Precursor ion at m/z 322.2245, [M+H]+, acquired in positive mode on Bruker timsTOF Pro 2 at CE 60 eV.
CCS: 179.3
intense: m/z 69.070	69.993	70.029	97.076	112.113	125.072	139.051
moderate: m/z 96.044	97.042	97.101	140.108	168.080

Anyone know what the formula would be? C16H27N5O2. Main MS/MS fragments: 140.108 C8H14NO+, 125.072 C6H9N2O+, 112.113 C7H14N+, 97.101 C7H13+, 97.076 C5H9N2+, 97.042 C4H5N2O+, 70.029 C3H4NO+, 69.070 C5H9+. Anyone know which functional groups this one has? tertiary amine; urea; piperidine; piperazine. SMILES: Cc1noc(CN2CCN(C(=O)N3C(C)CCCC3C)CC2)n1.
